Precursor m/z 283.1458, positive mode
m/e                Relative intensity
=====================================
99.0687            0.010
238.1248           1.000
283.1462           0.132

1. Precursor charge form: [M+H]+
2. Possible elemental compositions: C14H19FN2O3 (+2.0 ppm), C7H16F2N8O2 (+7.4 ppm), C14H19F5 (-7.7 ppm); 24 CHNOPSFCl formulas within 10 ppm
3. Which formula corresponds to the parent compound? C14H19FN2O3
4. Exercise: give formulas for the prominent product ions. 238.1248 C13H17FNO2+
5. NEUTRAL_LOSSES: CH3NO (formamide (or NH3 + CO)) to 238.1248
6. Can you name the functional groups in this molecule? amide; tertiary amine; benzene ring; morpholine; aryl fluoride
7. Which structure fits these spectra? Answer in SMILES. CC1OCCN(CCOc2ccc(F)cc2)C1C(N)=O
8. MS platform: Bruker timsTOF Pro 2
9. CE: 20 eV
10. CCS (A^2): 164.6
